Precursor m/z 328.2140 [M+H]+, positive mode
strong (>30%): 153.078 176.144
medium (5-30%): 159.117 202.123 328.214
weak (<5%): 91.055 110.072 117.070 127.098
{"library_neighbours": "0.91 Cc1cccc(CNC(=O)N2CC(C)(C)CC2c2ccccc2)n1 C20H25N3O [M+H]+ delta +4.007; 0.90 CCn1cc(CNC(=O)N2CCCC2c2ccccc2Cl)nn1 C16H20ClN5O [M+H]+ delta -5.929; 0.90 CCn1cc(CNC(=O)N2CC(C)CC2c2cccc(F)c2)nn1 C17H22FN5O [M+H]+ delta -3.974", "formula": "C18H25N5O", "diagnostic_ions": "91.055 = benzyl/tropylium", "rdbe": "9", "groups": "urea, benzene ring, pyrrolidine", "smiles": "c1cccc(C2CC(C)(C)CN2C(=O)NCc2ncnn2CC)c1", "instrument": "Bruker timsTOF Pro 2", "collision_energy": "20 eV", "ccs": "181.4"}
